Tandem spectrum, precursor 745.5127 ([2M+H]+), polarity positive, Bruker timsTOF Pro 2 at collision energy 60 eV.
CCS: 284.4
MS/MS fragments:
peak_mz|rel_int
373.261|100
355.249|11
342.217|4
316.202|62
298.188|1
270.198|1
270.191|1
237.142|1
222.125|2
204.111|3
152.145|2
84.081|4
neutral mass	372.2525
formula	C21H32N4O2
groups	amide; tertiary amine; pyridine; piperazine; morpholine
smiles	CN1CCN(c2cc(C(=O)N3CC(C)(C)OC4(CCCC4)C3)ccn2)CC1
